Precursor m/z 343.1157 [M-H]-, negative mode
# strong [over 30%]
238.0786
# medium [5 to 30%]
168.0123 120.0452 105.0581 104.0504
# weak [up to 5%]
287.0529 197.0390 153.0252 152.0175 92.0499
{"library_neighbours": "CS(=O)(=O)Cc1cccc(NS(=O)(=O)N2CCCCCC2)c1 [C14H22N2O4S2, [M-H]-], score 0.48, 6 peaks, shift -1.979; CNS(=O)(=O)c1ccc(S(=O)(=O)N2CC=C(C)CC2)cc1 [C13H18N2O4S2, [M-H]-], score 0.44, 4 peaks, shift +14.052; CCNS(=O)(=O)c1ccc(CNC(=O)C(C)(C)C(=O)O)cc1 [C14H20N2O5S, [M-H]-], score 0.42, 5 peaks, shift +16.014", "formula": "C15H24N2O3S2", "precursor_ion": "C15H23N2O3S2-", "fragments": "238.0786 C11H14N2O2S-, 168.0123 C7H6NO2S-, 152.0175 C7H6NOS-, 105.0581 C7H7N-, 104.0504 C7H6N-", "groups": "aniline nitrogen; sulfonamide; benzene ring; pyrrolidine", "smiles": "O=S(=O)(Nc1cccc(CS(=O)C(C)(C)C)c1)N1CCCC1", "instrument": "Bruker timsTOF Pro 2", "collision_energy": "40 eV", "ccs": "180.1"}
